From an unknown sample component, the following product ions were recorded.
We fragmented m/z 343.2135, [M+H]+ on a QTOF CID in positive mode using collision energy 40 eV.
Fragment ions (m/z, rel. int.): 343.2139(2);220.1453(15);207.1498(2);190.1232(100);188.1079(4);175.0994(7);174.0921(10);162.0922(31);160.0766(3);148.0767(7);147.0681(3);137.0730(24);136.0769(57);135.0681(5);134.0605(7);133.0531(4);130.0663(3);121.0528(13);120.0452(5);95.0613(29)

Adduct [M+H]+ -> M = 343.2135 - 1.0073 = 342.2062 Da
Taking C19H26N4O2 from the 35 candidates at 10 ppm (+1.9 ppm error, RDBE 9).
Interpreting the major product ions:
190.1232 C12H16NO+, loss of C7H11N3O
162.0922 C10H12NO+, loss of C9H15N3O
137.0730 C7H9N2O+, loss of C12H18N2O
136.0769 C8H10NO+, loss of C11H17N3O
95.0613 C5H7N2+, loss of C14H20N2O2
The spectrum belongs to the C19H26N4O2 compound COc1ccccc1N1CCC(NC(=O)CCc2cnn(C)c2)CC1.
